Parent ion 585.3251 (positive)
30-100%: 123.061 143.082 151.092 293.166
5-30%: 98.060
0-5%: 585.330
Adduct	[2M+H]+
Neutral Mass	292.1587
Formula	C16H21FN2O2
Smiles	CCC(NC(=O)C1CCCC(=O)N1)c1ccc(C)c(F)c1
Name	(2R)-N-[(1R)-1-(3-fluoro-4-methylphenyl)propyl]-6-oxopiperidine-2-carboxamide
Instrument	Bruker timsTOF Pro 2
Collision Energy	20/40/60 eV combined
Ccs	227.9
